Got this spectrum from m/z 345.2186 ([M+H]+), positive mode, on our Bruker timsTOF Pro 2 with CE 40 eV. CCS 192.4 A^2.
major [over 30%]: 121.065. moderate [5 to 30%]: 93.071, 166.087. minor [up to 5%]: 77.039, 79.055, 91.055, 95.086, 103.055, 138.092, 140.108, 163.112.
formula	C20H28N2O3
smiles	CC(C)Oc1ccc(C(C)NC(=O)N2CC3C4CCC(O4)C3C2)cc1
